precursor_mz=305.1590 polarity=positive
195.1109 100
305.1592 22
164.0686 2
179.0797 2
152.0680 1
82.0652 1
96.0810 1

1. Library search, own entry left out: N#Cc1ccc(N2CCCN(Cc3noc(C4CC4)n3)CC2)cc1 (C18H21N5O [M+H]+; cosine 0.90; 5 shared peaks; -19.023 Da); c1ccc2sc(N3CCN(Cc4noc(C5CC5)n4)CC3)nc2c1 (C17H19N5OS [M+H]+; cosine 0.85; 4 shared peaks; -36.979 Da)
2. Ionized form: [M+H]+
3. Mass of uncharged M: 304.1511
4. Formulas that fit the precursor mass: C14H24O7 (-1.6 ppm), C13H19F3N4O (+2.1 ppm), C15H25FO3S (+2.9 ppm), C10H20N6O5 (+7.3 ppm), C10H23F3N4OS (-9.0 ppm); 23 CHNOPSFCl formulas within 10 ppm
5. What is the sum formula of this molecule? C13H19F3N4O
6. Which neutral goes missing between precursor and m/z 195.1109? C5H6N2O
7. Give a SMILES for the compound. FC(F)(F)CN1CCCN(Cc2noc(C3CC3)n2)CC1
8. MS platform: Bruker timsTOF Pro 2
9. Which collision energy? 20 eV
10. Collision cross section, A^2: 164.3
